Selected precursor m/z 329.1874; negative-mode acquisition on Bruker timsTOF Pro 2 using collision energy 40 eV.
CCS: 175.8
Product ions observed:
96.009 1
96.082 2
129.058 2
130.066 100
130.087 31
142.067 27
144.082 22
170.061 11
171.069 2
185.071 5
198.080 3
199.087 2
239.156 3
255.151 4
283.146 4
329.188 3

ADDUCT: [M-H]-
NEUTRAL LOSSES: C2H6O (ethanol) to 283.146, C3H6O2 (C3H6O2 (methyl acetate or propionic acid)) to 255.151
FORMULA: C19H26N2O3
SMILES: CCOC(=O)C(NC(=O)Cc1c[nH]c2cccc(C)c12)C(C)(C)C
NAME: ethyl (2S)-3,3-dimethyl-2-[2-(4-methyl-1H-indol-3-yl)acetamido]butanoate
